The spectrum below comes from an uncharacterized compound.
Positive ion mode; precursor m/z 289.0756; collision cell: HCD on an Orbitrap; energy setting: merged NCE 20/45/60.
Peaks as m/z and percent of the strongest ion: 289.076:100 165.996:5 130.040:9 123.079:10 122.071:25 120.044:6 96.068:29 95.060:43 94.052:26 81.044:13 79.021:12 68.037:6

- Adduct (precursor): [M+H]+
- Mass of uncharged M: 288.0681
- Best-matching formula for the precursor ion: C13H13N4O2S+
- Major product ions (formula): 165.996 C7H4NO2S+, 123.079 C6H9N3+, 122.071 C6H8N3+, 96.068 C5H8N2+, 95.060 C5H7N2+, 94.052 C5H6N2+, 81.044 C4H5N2+, 68.037 C3H4N2+
- Calculated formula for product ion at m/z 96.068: C5H8N2+
- Fragment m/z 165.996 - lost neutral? C6H9N3
- Which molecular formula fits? C13H12N4O2S
- Rings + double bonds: 10
- Structural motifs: nitrile, sulfonamide, benzene ring, pyrazole
- Annotation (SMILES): N#Cc1ccc(S(=O)(=O)N2CCn3nccc3C2)cc1
